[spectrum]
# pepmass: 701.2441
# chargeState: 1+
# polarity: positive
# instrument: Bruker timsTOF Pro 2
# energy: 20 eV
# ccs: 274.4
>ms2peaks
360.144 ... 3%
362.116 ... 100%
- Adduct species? [2M+Na]+
- Enter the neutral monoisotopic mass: 339.1271
- Write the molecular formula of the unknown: C20H18FNO3
- Parent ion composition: C40H36F2N2NaO6+
